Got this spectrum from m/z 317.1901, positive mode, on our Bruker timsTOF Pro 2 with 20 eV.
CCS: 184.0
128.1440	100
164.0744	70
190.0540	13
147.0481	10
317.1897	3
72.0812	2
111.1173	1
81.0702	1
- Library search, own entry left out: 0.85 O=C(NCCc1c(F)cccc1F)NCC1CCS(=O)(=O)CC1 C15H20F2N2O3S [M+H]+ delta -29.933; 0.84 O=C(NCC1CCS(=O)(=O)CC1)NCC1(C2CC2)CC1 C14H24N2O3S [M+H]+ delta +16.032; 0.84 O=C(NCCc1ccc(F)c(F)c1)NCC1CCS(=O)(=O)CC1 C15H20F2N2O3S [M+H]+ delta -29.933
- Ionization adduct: [M+H]+
- Determine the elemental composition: C15H28N2O3S
- double_bond_equivalents: 3
- Structure, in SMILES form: CC1CCC(NC(=O)NC2CC2CC(C)(C)C)CS1(=O)=O
